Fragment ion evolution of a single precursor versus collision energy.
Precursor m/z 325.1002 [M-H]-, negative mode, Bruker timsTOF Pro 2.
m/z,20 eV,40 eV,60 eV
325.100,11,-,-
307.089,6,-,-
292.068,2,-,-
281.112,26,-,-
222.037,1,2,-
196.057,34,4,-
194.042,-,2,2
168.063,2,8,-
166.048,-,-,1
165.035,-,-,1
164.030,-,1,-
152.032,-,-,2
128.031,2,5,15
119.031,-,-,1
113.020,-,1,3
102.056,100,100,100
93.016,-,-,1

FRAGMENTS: 281.112 C14H15F2N2O2-, 196.057 C10H8F2NO-, 128.031 C6H4F2N-, 102.056 C4H8NO2-
FORMULA: C15H16F2N2O4
SMILES: C1CC(C(=O)N(C)C(C)C(=O)O)C(=O)N1c1cc(F)cc(F)c1
